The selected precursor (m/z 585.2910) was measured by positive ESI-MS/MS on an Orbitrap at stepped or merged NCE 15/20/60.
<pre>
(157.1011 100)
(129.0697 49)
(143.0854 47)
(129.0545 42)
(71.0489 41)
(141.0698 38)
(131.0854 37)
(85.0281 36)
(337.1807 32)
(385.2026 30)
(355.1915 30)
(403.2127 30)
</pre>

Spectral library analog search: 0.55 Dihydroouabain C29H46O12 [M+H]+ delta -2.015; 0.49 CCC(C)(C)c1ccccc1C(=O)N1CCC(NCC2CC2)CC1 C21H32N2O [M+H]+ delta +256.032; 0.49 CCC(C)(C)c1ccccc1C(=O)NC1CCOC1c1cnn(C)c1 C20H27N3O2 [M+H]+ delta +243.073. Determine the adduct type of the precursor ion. [M+H]+. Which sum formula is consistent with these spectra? C29H44O12. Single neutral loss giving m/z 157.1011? C17H32O12. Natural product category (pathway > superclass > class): Terpenoids; Steroids. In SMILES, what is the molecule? CC1OC(OC2CC(O)C3(CO)C4C(O)CC5(C)C(C6=CC(=O)OC6)CCC5(O)C4CCC3(O)C2)C(O)C(O)C1O. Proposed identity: ouabain. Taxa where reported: Strophanthus kombe, Strophanthus gratus, Acokanthera schimperi, Acokanthera oppositifolia.
